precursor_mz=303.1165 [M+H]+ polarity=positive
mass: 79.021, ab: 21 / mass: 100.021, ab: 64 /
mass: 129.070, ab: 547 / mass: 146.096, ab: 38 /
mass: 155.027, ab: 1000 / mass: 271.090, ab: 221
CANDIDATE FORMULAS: C7H20FN6O2PS (+0.7 ppm), C16H18N2O2S (+1.1 ppm), C10H24Cl2N4S (-2.2 ppm), C15H20ClFO3 (+2.4 ppm); 24 CHNOPSFCl formulas within 5 ppm
FORMULA: C16H18N2O2S
FRAGMENTS: 271.090 C15H15N2OS+; 155.027 C6H7N2OS+; 146.096 C10H12N+; 129.070 C10H9+; 100.021 C4H6NS+
SMILES: C(=O)(NCC1(OC)Cc2ccccc2C1)Nc1cccs1
INSTRUMENT: Orbitrap ID-X
COLLISION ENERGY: NCE 20
